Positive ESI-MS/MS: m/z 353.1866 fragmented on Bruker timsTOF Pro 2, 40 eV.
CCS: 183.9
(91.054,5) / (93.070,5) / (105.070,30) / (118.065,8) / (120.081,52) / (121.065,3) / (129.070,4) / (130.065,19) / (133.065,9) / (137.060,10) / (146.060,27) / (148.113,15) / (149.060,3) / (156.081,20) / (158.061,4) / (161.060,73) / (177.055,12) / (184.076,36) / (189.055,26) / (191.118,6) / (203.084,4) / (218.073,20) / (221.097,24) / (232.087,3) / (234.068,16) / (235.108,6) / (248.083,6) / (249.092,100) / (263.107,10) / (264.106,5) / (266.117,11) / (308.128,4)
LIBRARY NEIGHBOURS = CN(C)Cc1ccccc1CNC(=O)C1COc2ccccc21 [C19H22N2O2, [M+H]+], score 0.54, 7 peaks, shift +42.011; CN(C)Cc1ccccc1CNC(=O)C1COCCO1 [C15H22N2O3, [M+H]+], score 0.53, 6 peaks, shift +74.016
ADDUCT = [M+H]+
NEUTRAL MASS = 352.1787
CANDIDATE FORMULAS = C14H24N8OS (-0.2 ppm), C14H30ClN4O2P (-0.5 ppm), C21H24N2O3 (+1.8 ppm); 50 CHNOPSFCl formulas within 10 ppm
FORMULA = C21H24N2O3
FRAGMENTS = 249.092 C17H13O2+; 189.055 C11H9O3+; 161.060 C10H9O2+; 148.113 C10H14N+; 146.060 C9H8NO+; 130.065 C9H8N+; 120.081 C8H10N+; 105.070 C8H9+
RDBE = 11
SMILES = c1(CNC(=O)Cc2coc3cc(OC)ccc23)ccccc1CN(C)C
